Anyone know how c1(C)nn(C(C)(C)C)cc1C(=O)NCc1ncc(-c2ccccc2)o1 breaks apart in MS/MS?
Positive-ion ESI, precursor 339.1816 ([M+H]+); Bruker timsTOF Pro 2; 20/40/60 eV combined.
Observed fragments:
103.0550	54
109.0404	999
158.0609	93
165.1031	381
175.0873	27
283.1198	99
339.1823	25
CCS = 195.4
